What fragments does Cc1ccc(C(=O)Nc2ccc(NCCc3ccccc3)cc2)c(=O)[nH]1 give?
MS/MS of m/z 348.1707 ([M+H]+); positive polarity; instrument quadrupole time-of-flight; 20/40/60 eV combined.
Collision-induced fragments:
```
105.0702; 51 (C8H9+)
108.0686; 42 (C6H8N2+)
136.0399; 100 (C7H6NO2+)
213.1393; 19 (C14H17N2+)
226.0984; 31 (C13H12N3O+)
243.1009; 41 (C13H13N3O2+)
330.1611; 42 (C21H20N3O+)
348.1709; 82 (C21H22N3O2+)
```
CCS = 194.7
